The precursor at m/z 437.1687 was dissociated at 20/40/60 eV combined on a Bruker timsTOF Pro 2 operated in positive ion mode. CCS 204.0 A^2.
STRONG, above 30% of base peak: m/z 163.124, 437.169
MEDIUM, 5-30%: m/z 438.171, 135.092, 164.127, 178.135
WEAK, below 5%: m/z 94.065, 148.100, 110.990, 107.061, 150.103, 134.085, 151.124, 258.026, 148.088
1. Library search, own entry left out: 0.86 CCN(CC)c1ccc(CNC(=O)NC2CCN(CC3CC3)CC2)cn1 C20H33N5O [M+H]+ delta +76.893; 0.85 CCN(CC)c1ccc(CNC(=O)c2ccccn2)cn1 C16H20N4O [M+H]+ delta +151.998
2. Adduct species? [M+H]+
3. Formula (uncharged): C20H28N4O3S2
4. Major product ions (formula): 178.135 C10H16N3+; 163.124 C10H15N2+; 135.092 C8H11N2+
5. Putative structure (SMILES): CCN(CC)c1ccc(CNC(=O)c2sccc2S(=O)(=O)N2CCCCC2)cn1
